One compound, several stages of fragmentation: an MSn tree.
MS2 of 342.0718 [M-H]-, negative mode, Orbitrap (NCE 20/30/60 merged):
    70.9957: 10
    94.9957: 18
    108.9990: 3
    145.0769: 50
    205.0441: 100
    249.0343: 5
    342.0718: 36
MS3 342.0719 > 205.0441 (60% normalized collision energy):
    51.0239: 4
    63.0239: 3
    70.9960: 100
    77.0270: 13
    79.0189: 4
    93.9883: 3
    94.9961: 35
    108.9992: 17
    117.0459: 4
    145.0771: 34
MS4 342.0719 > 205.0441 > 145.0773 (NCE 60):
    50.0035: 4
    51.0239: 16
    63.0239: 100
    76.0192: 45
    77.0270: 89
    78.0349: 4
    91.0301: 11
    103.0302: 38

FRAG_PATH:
C17H13FN3O2S- -(C7H4FNO)-> C10H9N2OS- -(COS)-> C9H9N2-
Question: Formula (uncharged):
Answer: C17H14FN3O2S
Question: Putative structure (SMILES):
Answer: Cc1c(C(=O)Nc2ccc(F)cc2)sc2nc3n(c(=O)c12)CCC3
